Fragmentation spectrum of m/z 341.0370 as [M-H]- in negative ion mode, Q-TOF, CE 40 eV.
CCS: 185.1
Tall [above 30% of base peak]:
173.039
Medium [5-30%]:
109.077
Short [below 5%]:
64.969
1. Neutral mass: 342.0441
2. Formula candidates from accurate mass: C14H15ClN2O4S (+0.5 ppm), C12H20ClO5PS (-4.3 ppm), C14H18Cl2F2OS (+5.6 ppm), C20H7F5 (-7.4 ppm), C14H15ClF4OS (-7.5 ppm); 128 CHNOPSFCl formulas within 10 ppm
3. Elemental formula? C14H15ClN2O4S
4. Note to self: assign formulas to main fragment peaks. 173.039 C6H9N2O2S-, 109.077 C6H9N2-, 64.969 HO2S-
5. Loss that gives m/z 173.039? C8H5ClO2
6. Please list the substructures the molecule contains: carboxylic acid, nitrile, sulfonamide, benzene ring, piperidine, aryl chloride
7. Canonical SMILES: c1(Cl)cc(S(=O)(=O)N2CCCC(C#N)C2)cc(C(=O)O)c1C
8. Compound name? 3-chloro-5-[(3-cyanopiperidin-1-yl)sulfonyl]-2-methylbenzoic acid
